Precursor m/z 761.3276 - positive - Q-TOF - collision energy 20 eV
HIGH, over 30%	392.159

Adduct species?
[2M+Na]+
Mass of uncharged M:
369.1689
Give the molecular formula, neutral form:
C20H23N3O4
Which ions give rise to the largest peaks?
392.159 C20H23N3NaO4+
